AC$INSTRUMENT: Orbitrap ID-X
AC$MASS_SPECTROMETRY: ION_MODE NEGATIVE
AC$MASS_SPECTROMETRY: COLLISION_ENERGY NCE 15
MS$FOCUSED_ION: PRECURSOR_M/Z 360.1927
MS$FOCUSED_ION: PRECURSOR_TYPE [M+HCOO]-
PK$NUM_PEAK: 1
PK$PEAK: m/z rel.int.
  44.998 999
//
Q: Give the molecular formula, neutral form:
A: C18H25N3O2
Q: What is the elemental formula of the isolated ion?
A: C19H26N3O4-
Q: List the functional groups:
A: lactam, urea, benzene ring
Q: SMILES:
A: C1(NC(=O)NC2CCCC2)CCN(c2ccc(C)c(C)c2)C1=O
Q: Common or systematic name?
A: 1-CYCLOPENTYL-3-[1-(3,4-DIMETHYLPHENYL)-2-OXOPYRROLIDIN-3-YL]UREA
